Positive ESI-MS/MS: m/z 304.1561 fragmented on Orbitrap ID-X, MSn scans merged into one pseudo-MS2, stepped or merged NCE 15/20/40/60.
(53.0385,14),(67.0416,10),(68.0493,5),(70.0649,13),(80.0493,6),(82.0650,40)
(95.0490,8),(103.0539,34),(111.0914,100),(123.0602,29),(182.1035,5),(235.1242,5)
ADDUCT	[M+H]+
CANDIDATE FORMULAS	C11H23F2NO6 (-1.7 ppm), C15H18FN5O (-2.4 ppm), C12H24F3NO2S (+2.8 ppm), C10H21N7O2S (+3.6 ppm), C17H22ClN3 (-4.6 ppm); 11 CHNOPSFCl formulas within 5 ppm
FORMULA	C15H18FN5O
PRECURSOR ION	C15H19FN5O+
FRAGMENTS	111.0914 C6H11N2+; 103.0539 C8H7+; 82.0650 C5H8N+
RDBE	9
SMILES	CC(NC(=O)C1CCNc2c1nnn2C)c1ccc(F)cc1
